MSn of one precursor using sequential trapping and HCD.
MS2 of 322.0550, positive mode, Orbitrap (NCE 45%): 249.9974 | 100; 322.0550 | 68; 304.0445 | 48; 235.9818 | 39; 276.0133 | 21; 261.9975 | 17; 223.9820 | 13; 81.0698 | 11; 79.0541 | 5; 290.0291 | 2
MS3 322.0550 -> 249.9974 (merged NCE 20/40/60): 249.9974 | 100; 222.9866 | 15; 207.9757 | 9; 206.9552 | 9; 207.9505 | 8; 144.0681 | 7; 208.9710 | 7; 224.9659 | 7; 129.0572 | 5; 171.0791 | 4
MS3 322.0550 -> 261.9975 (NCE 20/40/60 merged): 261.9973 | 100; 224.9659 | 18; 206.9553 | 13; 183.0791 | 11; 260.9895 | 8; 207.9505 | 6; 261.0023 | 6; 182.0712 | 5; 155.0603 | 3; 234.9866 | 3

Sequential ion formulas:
C14H17BrN3O+ -(C4H8O)-> C10H9BrN3+
C14H17BrN3O+ -(C3H8O)-> C11H9BrN3+
Question: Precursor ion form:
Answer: [M+H]+
Question: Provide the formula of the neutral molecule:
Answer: C14H16BrN3O
Question: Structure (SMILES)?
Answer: OCC1CCCN(c2ncc3cc(Br)ccc3n2)C1
Question: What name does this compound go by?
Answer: [1-(6-bromoquinazolin-2-yl)piperidin-3-yl]methanol
